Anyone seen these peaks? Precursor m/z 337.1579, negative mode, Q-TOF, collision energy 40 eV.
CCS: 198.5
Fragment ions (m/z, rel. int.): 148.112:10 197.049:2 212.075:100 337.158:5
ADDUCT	[M-H]-
FORMULA	C17H26N2O3S
FRAGMENTS	212.075 C10H14NO2S-
GROUPS	lactam, sulfonamide, benzene ring
SMILES	CN1CCC(CNS(=O)(=O)c2ccc(C(C)(C)C)cc2)CC1=O
